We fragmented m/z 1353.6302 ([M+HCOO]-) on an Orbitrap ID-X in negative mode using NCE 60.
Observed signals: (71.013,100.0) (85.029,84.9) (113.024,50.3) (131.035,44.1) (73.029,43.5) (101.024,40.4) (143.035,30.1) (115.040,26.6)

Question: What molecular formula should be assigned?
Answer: C62H100O29
Question: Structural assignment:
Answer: CC1OC(OC2C(OC(=O)C34CCC(C)(C)CC3C3=CCC5C6(C)CCC(OC7OC(COC8OCC(O)C(O)C8O)C(O)C(O)C7O)C(C)(C)C6CCC5(C)C3(C)CC4O)OCC(O)C2O)C(O)C(O)C1OC1OCC(O)C(OC2OCC(O)C(O)C2O)C1O
Question: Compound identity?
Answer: Astersaponin F
Question: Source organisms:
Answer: Aster tataricus
